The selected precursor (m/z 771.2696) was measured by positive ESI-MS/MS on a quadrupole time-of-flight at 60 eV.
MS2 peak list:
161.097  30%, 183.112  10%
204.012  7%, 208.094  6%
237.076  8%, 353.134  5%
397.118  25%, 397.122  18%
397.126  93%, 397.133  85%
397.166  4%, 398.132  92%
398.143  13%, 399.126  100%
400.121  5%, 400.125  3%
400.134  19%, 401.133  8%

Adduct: [2M+Na]+
Formula: C20H23ClN2O3
Fragments: 183.112 C9H15N2O2+
Smiles: c12ccc(Cl)cc1CCC2NC(=O)C(C)N1C(=O)C2CCCCC2C1=O
